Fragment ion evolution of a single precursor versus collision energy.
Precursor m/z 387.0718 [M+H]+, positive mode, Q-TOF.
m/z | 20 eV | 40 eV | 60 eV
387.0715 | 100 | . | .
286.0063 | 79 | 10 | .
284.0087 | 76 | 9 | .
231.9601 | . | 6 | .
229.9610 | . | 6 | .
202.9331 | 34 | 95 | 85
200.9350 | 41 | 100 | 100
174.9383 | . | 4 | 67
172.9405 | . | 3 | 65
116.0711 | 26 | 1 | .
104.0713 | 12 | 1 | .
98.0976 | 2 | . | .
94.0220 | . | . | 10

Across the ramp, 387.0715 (C16H21BrFN2O3+) is the base peak at the low end and 200.9350 (C7H3BrFO+) at the high end.
Q: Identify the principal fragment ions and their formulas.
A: 284.0087 C12H12BrFNO+, 200.9350 C7H3BrFO+, 172.9405 C6H3BrF+, 116.0711 C5H10NO2+, 104.0713 C4H10NO2+
Q: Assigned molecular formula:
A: C16H20BrFN2O3
Q: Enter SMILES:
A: N(CC)(CC(=O)O)C1CCN(C(=O)c2cc(F)ccc2Br)CC1
